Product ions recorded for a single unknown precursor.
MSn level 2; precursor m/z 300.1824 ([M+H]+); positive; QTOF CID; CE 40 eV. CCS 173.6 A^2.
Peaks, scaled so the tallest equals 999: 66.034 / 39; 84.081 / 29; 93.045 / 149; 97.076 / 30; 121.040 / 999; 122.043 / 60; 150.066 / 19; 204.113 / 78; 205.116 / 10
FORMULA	C16H21N5O
SMILES	CCc1nccn1C1CCCN(C(=O)c2cncnc2C)C1
